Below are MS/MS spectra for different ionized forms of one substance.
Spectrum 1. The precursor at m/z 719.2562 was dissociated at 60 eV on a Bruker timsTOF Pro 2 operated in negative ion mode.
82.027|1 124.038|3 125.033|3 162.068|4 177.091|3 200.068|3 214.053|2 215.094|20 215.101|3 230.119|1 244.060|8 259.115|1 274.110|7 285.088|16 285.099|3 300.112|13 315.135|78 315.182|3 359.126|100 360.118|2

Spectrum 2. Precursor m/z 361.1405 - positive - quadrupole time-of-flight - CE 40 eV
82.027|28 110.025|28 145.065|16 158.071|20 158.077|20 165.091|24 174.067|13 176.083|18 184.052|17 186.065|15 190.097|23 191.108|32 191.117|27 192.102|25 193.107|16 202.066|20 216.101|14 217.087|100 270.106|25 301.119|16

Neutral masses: 360.1317 from 719.2562 as [2M-H]-; 360.1332 from 361.1405 as [M+H]+.
Which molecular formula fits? C18H20N2O6. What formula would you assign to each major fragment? from the [M+H]+ precursor, 217.087 C13H13O3+; 192.102 C11H14NO2+; 191.108 C12H15O2+; 110.025 C5H4NO2+; 82.027 C4H4NO+. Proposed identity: 2-[6,7-dimethoxy-2-(3-methyl-1,2-oxazole-5-carbonyl)-1,2,3,4-tetrahydroisoquinolin-1-yl]acetic acid. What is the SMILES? COc1cc2c(cc1OC)C(CC(=O)O)N(C(=O)c1cc(C)no1)CC2.
